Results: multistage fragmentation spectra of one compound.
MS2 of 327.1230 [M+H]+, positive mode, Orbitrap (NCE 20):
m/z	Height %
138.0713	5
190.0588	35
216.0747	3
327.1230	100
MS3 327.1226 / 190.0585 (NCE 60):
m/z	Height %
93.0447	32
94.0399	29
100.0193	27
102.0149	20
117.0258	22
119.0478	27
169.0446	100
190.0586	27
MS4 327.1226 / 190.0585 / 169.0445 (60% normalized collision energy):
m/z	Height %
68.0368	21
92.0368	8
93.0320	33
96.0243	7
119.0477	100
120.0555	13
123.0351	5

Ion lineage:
C15H15F4N4+, minus C8H8FN gives C7H7F3N3+, minus FH2 gives C7H5F2N3+
Q: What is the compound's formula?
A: C15H14F4N4
Q: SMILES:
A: Fc1ccc(N2CCN(c3nccc(C(F)(F)F)n3)CC2)cc1
